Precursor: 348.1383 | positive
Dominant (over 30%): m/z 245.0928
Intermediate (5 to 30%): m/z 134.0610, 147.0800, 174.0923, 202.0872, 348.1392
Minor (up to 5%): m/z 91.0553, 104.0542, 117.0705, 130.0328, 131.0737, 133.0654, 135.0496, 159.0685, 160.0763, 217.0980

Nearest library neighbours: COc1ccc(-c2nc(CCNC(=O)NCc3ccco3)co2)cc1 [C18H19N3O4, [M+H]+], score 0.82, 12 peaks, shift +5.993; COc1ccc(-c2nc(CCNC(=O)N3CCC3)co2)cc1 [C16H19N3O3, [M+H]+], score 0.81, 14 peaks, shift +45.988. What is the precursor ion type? [M+H]+. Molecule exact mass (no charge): 347.1304. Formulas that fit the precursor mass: C17H21N3O3S (+1.9 ppm), C14H20ClF2N5O (-4.1 ppm), C19H22ClNO3 (+6.3 ppm), C14H17N7O4 (-9.2 ppm); 71 CHNOPSFCl formulas within 10 ppm. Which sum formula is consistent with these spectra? C17H21N3O3S. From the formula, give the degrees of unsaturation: 9. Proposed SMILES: COc1ccc(-c2nc(CCNC(=O)N3CCSCC3)co2)cc1. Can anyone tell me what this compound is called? N-{2-[2-(4-methoxyphenyl)-1,3-oxazol-4-yl]ethyl}thiomorpholine-4-carboxamide. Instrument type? Bruker timsTOF Pro 2. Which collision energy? stepped 20/40/60 eV. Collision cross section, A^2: 184.4.
